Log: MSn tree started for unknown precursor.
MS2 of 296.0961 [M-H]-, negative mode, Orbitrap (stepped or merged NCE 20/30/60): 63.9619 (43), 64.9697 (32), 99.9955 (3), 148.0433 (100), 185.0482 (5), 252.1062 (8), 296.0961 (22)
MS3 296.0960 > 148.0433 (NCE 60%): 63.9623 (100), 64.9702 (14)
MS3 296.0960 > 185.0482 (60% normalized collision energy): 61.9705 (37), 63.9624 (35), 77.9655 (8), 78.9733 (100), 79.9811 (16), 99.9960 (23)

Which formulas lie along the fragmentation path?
C14H18NO4S- -(C9H8O2)-> C5H10NO2S-
Which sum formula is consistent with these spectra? C14H19NO4S
Can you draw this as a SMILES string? C=CCC(C)NS(=O)(=O)c1cc(C(=O)O)cc(C)c1C
